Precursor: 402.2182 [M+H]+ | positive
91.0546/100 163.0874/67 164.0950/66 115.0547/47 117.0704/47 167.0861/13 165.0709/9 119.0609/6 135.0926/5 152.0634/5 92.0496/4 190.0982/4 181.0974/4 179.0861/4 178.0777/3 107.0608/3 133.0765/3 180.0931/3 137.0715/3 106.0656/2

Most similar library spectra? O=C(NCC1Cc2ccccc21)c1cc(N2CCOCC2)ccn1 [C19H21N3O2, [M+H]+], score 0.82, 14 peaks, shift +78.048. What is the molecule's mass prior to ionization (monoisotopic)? 401.2103. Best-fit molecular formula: C25H27N3O2. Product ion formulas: 167.0861 C13H11+, 164.0950 C9H12N2O+, 163.0874 C9H11N2O+, 117.0704 C9H9+, 115.0547 C9H7+. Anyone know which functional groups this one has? amide; benzene ring; pyridine; morpholine. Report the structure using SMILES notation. c1c(N2CCOCC2)ccnc1C(=O)NCC(C)(c1ccccc1)c1ccccc1. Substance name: N-(2,2-diphenylpropyl)-4-(morpholin-4-yl)pyridine-2-carboxamide. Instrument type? Bruker timsTOF Pro 2. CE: 60 eV. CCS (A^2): 200.8.
